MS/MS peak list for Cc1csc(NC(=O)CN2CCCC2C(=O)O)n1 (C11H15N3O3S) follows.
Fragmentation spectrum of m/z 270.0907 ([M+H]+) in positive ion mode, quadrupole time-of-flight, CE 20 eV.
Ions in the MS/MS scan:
mz  abundance
100.0760  10
110.0603  2
115.0328  17
128.0711  100
155.0278  3
224.0856  26
270.0915  34
CCS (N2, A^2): 157.0
